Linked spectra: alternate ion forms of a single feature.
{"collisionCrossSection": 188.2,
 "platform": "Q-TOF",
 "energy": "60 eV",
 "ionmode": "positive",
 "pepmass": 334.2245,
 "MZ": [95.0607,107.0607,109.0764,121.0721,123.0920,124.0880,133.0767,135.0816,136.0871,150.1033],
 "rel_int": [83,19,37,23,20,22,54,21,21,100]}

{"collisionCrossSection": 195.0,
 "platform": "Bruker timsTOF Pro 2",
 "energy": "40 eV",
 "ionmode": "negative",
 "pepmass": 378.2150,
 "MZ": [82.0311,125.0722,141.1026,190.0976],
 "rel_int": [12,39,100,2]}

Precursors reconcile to 333.2172 from 334.2245 as [M+H]+; 333.2168 from 378.2150 as [M+HCOO]-.
1. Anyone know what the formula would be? C17H27N5O2
2. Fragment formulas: from the [M+HCOO]- precursor, 141.1026 C7H13N2O-; 125.0722 C6H9N2O-; 82.0311 C4H4NO-
3. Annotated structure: CN1C(=O)CCC(NC(=O)NC2CCCCC2)C1c1ccnn1C
